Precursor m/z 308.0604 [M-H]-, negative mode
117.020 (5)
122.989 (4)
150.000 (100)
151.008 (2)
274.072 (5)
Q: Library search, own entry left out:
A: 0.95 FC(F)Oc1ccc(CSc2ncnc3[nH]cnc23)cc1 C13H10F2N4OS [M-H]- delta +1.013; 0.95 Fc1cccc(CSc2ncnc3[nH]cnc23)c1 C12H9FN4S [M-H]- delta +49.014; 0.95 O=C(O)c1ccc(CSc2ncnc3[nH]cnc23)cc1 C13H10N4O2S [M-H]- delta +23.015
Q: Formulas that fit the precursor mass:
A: C9H14Cl2FN7 (+1.6 ppm), C11H16FNO6S (-1.8 ppm), C6H15Cl2F2N7O (-2.1 ppm), C15H11N5OS (-2.4 ppm); 28 CHNOPSFCl formulas within 5 ppm
Q: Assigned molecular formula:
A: C15H11N5OS
Q: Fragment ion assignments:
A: 150.000 C5H2N4S-, 117.020 C5HN4-
Q: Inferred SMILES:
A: c12ccccc1nc(O)cc2CSc1ncnc2nc[nH]c12
Q: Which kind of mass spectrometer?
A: Orbitrap ID-X
Q: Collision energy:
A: NCE 60
